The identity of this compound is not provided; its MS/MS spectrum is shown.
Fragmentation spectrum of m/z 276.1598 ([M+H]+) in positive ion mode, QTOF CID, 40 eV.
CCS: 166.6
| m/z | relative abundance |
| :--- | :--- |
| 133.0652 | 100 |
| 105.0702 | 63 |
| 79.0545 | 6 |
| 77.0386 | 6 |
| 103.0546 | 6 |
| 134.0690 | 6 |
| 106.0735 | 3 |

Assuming [M+H]+, subtracting the adduct gives 276.1598 - 1.0073 = 275.1525 Da for the neutral.
Taking C16H21NO3 from the 9 candidates at 10 ppm (+1.4 ppm error, RDBE 7).
Product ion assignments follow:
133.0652 C9H9O+, loss of C7H13NO2
105.0702 C8H9+, loss of C8H13NO3
103.0546 C8H7+, loss of C8H15NO3
79.0545 C6H7+, loss of C10H15NO3
77.0386 C6H5+, loss of C10H17NO3; phenyl
Each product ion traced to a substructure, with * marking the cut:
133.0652 *C(=O)c1ccc(C)c(C)c1
105.0702 *c1ccc(C)c(C)c1
103.0546 *c1ccc(C)c(C)c1
Compound: c1cc(C(=O)N2CCC(C(=O)O)C(C)C2)cc(C)c1C; Formula: C16H21NO3
